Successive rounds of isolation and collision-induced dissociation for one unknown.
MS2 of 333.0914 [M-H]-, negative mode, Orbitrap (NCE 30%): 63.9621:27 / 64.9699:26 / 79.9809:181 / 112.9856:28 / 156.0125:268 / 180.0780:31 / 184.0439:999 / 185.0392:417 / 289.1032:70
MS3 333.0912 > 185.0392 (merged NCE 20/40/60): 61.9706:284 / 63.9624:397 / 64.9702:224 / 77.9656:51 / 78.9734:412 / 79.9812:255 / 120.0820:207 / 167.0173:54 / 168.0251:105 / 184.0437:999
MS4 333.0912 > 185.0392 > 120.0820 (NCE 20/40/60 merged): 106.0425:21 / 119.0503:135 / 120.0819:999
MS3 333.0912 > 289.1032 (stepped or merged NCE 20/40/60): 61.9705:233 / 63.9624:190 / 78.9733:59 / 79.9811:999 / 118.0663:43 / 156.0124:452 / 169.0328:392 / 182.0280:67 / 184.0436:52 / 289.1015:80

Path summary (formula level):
C16H17N2O4S- -(C9H8O2)-> C7H9N2O2S-
C16H17N2O4S- -(CO2)-> C15H17N2O2S-
1. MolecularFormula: C16H18N2O4S
2. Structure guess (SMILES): c1(C(=O)O)cc(S(=O)(=O)NC(C)c2cccnc2)ccc1CC
3. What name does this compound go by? 2-ethyl-5-{[(1S)-1-(pyridin-3-yl)ethyl]sulfamoyl}benzoic acid
